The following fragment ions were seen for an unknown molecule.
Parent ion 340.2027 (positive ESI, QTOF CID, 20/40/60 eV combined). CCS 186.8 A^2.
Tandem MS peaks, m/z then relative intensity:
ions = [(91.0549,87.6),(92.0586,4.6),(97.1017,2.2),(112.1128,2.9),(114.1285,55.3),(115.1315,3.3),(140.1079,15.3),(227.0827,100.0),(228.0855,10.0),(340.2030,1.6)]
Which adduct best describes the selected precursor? [M+H]+. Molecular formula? C20H25N3O2. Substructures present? urea, benzene ring, pyridine, piperidine. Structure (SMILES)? CCC1CCCCN1C(=O)Nc1cccn(Cc2ccccc2)c1=O. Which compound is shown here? N-(1-benzyl-2-oxo-1,2-dihydropyridin-3-yl)-2-ethylpiperidine-1-carboxamide.
